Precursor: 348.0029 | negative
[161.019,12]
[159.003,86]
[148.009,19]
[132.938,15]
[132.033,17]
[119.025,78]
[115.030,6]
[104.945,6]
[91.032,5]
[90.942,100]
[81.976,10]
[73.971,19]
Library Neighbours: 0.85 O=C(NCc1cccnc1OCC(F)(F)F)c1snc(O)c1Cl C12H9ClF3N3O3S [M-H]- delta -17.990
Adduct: [M-H]-
Candidate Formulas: C12H10ClF2N3O3S (+0.7 ppm), C7H12F5NO5S2 (+7.1 ppm), C18H8ClN3OS (+7.2 ppm); 117 CHNOPSFCl formulas within 10 ppm
Formula: C12H10ClF2N3O3S
Fragments: 132.938 C3ClNOS-, 119.025 C6H3N2O-, 115.030 C7H3N2-, 104.945 C2ClNS-, 81.976 C3NS-
Groups: amide, pyridine, aryl chloride
Smiles: O=C(NCc1cccnc1OCC(F)F)c1snc(O)c1Cl
Name: 4-chloro-N-{[2-(2,2-difluoroethoxy)pyridin-3-yl]methyl}-3-hydroxy-1,2-thiazole-5-carboxamide
Instrument: Bruker timsTOF Pro 2
Collision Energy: 60 eV
Ccs: 180.5
